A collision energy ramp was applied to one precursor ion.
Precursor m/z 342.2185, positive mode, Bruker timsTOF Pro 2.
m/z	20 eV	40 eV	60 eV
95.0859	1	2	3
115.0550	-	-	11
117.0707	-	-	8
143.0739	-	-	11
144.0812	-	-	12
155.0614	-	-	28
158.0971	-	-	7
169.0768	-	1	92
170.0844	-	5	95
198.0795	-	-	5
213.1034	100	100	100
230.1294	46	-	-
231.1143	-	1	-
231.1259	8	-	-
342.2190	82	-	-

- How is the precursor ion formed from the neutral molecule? [M+H]+
- Identify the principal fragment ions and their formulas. 230.1294 C13H16N3O+, 213.1034 C13H13N2O+, 170.0844 C11H10N2+, 169.0768 C11H9N2+
- Which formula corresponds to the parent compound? C20H27N3O2
- Suggested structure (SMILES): Cc1cc(C)cc(-n2nc(C(=O)NC3CCC(CO)CC3)cc2C)c1
